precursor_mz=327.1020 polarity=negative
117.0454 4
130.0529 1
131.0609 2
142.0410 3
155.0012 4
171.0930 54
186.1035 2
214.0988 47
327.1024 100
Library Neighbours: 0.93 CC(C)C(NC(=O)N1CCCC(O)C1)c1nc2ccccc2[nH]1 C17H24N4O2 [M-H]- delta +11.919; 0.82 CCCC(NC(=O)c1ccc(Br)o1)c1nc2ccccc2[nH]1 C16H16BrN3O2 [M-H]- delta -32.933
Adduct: [M-H]-
Formula: C17H17ClN4O
Precursor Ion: C17H16ClN4O-
Smiles: CC(C)C(NC(=O)c1ccncc1Cl)c1nc2ccccc2[nH]1
Instrument: Bruker timsTOF Pro 2
Collision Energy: stepped 20/40/60 eV
Ccs: 179.0
